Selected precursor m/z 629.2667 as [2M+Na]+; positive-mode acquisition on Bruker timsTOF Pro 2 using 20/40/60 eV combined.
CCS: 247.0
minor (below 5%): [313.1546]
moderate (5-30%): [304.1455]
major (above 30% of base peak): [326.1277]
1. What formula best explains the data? C16H18FN3O2
2. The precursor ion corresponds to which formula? C32H36F2N6NaO4+
